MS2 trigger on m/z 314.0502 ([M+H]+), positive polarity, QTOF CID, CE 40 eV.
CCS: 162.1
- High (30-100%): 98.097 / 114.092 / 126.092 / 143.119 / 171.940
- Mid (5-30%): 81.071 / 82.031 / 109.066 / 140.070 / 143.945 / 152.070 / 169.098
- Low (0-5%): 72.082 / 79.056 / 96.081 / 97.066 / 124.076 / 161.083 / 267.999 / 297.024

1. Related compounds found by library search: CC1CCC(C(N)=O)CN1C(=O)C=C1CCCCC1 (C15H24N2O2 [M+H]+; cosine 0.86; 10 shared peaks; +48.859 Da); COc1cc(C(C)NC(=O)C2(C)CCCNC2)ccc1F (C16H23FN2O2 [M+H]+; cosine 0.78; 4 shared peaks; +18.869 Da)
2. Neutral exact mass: 313.0426
3. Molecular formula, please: C12H16BrN3O2
4. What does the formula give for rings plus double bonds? 6
5. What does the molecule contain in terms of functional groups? amide, piperidine, aryl bromide
6. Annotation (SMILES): CC1CCC(C(N)=O)CN1C(=O)c1cc(Br)c[nH]1
7. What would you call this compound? 1-(4-bromo-1H-pyrrole-2-carbonyl)-6-methylpiperidine-3-carboxamide
